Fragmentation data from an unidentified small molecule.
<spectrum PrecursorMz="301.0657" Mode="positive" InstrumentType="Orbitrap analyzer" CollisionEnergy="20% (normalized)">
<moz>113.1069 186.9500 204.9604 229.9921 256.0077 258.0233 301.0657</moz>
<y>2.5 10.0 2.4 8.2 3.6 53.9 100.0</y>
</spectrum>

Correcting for [M+H]+, the parent compound comes out at 301.0657 - 1.0073 = 300.0584 Da.
Allowing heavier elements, C11H17BrN4O fits at -0.5 ppm (RDBE 5).
The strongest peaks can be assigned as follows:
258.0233 C9H13BrN3O+, loss of C2H5N
256.0077 C9H11BrN3O+, loss of dimethylamine or ethylamine (C2H7N)
229.9921 C7H9BrN3O+, loss of C4H9N
186.9500 C5H4BrN2O+, loss of C6H14N2
Each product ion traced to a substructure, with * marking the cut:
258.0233 *CCN(CC*)C(=O)c1nn(C)cc1Br
256.0077 *CCN(CC*)C(=O)c1nn(C)cc1Br
186.9500 *C(=O)c1nn(C)cc1Br
Result: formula C11H17BrN4O, SMILES CCN1CCN(C(=O)c2nn(C)cc2Br)CC1
